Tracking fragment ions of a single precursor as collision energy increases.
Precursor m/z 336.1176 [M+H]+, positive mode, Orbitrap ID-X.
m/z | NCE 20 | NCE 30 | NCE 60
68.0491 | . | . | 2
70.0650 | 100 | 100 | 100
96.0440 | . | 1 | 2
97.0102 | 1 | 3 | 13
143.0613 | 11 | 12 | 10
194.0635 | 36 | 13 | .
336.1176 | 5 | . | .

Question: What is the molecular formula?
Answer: C16H18FN3O2S
Question: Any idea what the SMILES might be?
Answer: CCc1ncnc(OC2CCN(C(=O)Cc3ccsc3)C2)c1F
